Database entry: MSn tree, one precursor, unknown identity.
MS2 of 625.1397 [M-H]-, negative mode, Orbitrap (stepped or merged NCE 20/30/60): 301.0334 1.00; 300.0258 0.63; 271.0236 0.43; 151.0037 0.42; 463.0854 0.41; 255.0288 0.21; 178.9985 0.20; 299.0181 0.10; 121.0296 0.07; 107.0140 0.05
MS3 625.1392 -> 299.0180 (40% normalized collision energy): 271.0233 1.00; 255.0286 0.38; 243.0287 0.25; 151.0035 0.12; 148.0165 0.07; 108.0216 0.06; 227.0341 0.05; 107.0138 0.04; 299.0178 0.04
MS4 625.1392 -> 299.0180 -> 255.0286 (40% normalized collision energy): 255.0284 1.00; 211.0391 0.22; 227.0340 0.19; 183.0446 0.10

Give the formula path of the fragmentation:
C27H29O17- -(C12H22O10)-> C15H7O7- -(CO2)-> C14H7O5-
{"formula": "C27H30O17", "class": "Flavonoid glycosides", "name": "Quercetin 3,4'-diglucoside", "smiles": "O=c1c(OC2OC(CO)C(O)C(O)C2O)c(-c2ccc(OC3OC(CO)C(O)C(O)C3O)c(O)c2)oc2cc(O)cc(O)c12"}
